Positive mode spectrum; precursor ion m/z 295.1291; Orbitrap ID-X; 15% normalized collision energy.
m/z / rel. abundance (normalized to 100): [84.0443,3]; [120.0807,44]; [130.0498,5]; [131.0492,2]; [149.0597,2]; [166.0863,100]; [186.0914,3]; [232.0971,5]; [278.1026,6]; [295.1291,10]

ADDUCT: [M+H]+
FORMULA: C14H18N2O5
GROUPS: carboxylic acid; amide; primary amine; benzene ring
NAME: H-gamma-glu-phe-oh
SMILES: NC(CCC(=O)NC(Cc1ccccc1)C(=O)O)C(=O)O
MAIN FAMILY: Amaryllidaceae
